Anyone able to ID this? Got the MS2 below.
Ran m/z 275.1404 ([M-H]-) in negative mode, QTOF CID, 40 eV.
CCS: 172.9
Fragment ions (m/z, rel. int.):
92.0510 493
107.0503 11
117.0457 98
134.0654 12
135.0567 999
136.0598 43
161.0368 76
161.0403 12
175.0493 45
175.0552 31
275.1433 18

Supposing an [M-H]- ion, M works out to 275.1404 + 1.0073 = 276.1477 Da.
Tolerance 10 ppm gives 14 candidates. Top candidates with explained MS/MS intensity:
C15H20N2O3 +1.0 ppm, 95%
C8H20N8OS -1.5 ppm, 89%
C8H17FN8O2 +6.6 ppm, 88%
C13H17FN6 -8.0 ppm, 90%
C13H19F3N2O +9.9 ppm, 86%
Checked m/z 161.0368 again - fits C8H5N2O2- under C15H20N2O3, nothing fits under C13H17FN6.
Final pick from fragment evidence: C15H20N2O3, at +1.0 ppm, RDBE 7.
Product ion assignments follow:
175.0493 C9H7N2O2-, loss of C6H12O
161.0368 C8H5N2O2-, loss of C7H14O
135.0567 C7H7N2O-, loss of C8H12O2
117.0457 C7H5N2-, loss of C8H14O3
92.0510 C6H6N-, loss of C9H13NO3
Observed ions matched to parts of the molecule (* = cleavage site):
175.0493 *CC(=O)Nc1ccc(C(N)=O)cc1
161.0368 *C(=O)Nc1ccc(C(N)=O)cc1
135.0567 *Nc1ccc(C(N)=O)cc1
92.0510 *Nc1ccc(*)cc1
Correct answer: NC(=O)c1ccc(NC(=O)CCC2CCCCO2)cc1 with formula C15H20N2O3
